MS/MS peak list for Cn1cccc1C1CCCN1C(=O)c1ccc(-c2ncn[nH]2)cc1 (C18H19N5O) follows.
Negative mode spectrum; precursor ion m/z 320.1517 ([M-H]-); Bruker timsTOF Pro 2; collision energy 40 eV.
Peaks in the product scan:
| m/z | rel. int. |
|---|---|
| 320.1522 | 100 |
| 143.0489 | 94 |
| 199.0625 | 52 |
| 239.0941 | 11 |
| 157.0647 | 10 |
| 171.0439 | 8 |
| 187.0623 | 5 |
| 171.0799 | 4 |
| 225.0783 | 4 |
| 226.0859 | 3 |
| 292.1201 | 3 |
| 211.0621 | 3 |
| 213.0780 | 2 |
| 171.0677 | 2 |
| 115.0427 | 2 |
| 169.0516 | 2 |
Ion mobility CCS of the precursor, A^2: 182.8
